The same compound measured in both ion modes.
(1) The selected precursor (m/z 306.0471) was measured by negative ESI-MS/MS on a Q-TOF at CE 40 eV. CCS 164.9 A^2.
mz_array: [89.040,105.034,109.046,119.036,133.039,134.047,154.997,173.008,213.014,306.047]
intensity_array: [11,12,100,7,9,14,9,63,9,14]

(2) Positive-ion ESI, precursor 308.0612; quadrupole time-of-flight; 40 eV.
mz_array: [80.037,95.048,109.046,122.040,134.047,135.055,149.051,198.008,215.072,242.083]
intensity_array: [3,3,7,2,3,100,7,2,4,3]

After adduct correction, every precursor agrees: 307.0544 from 306.0471 as [M-H]-, 307.0539 from 308.0612 as [M+H]+.
formula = C12H10FN5O2S
fragments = from the [M-H]- precursor, 173.008 C7H6FO2S-, 154.997 C7H4FOS-, 134.047 C5H4N5-, 109.046 C7H6F-, 89.040 C7H5-
smiles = Cc1c(F)cccc1S(=O)(=O)Nc1nc2ncccn2n1
